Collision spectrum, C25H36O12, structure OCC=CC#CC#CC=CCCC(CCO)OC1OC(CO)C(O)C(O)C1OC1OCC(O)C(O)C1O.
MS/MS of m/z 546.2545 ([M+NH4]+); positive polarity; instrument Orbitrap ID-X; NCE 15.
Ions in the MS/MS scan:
# s, >30%
349.165 [C19H25O6+] 235.133 [C14H19O3+] 217.122 [C14H17O2+] 71.049 [C4H7O+]
# m, 5-30%
379.176 295.103 [C11H19O9+] 259.081 [C11H15O7+] 199.112 [C14H15O+] 171.080 [C12H11O+] 163.059 [C6H11O5+] 139.075 [C8H11O2+] 133.064 [C9H9O+] 129.091 [C7H13O2+] 129.070 [C10H9+] 121.064 [C8H9O+] 107.049 [C7H7O+] 97.028 [C5H5O2+] 95.085 [C7H11+] 93.070 [C7H9+] 81.033 [C5H5O+]
